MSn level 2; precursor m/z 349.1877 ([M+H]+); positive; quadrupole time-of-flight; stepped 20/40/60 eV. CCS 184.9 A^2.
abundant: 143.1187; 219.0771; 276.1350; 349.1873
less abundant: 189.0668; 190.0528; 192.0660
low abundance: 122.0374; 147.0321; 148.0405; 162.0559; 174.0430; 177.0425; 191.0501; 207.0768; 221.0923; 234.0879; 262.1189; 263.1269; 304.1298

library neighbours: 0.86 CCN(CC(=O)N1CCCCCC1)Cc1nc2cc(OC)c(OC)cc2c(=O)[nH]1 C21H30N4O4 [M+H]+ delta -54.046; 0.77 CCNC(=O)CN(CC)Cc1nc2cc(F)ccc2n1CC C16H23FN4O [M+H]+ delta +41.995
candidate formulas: C10H24N10O2S (-0.1 ppm), C17H24N4O4 (+1.9 ppm), C12H22F2N8O2 (-8.5 ppm); 39 CHNOPSFCl formulas within 10 ppm
formula: C17H24N4O4
fragments: 276.1350 C14H18N3O3+, 234.0879 C11H12N3O3+, 219.0771 C11H11N2O3+, 189.0668 C10H9N2O2+, 143.1187 C7H15N2O+
groups: amide, methoxy, tertiary amine, benzene ring, pyrimidine
smiles: C(C)NC(=O)CN(CC)Cc1nc2cc(OC)c(OC)cc2c(=O)[nH]1
name: 2-{[(6,7-dimethoxy-4-oxo-3,4-dihydroquinazolin-2-yl)methyl](ethyl)amino}-N-ethylacetamide
